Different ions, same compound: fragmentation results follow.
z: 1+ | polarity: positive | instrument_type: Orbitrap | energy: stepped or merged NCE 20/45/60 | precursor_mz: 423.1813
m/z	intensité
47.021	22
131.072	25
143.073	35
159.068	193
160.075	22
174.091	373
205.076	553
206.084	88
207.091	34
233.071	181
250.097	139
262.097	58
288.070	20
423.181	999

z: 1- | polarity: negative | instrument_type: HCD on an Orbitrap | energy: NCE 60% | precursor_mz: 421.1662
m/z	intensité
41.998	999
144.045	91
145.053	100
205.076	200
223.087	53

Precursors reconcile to 422.1740 from 423.1813 as [M+H]+, 422.1735 from 421.1662 as [M-H]-.
{"formula": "C26H22N4O2", "fragments": "from the [M+H]+ precursor, 250.097 C15H12N3O+; 233.071 C15H9N2O+; 206.084 C14H10N2+; 205.076 C14H9N2+; 174.091 C11H12NO+", "class": "Organoheterocyclic compounds / Quinolines and derivatives", "smiles": "COc1ccc2[nH]cc(CCNC(=O)c3cc(-c4ccccn4)nc4ccccc34)c2c1", "name": "N-[2-(5-METHOXY-1H-INDOL-3-YL)ETHYL]-2-(PYRIDIN-2-YL)QUINOLINE-4-CARBOXAMIDE"}
